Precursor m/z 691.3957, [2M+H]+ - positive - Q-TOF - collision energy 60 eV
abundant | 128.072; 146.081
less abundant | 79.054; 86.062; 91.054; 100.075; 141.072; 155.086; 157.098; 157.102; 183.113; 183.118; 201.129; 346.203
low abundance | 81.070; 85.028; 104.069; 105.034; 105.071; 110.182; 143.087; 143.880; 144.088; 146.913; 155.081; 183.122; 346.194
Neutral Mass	345.1940
Formula	C20H27NO4
Smiles	O=C(O)CC1CN(C(=O)CC2CCC(c3ccccc3)CC2)CCO1
Name	2-{4-[2-(4-phenylcyclohexyl)acetyl]morpholin-2-yl}acetic acid
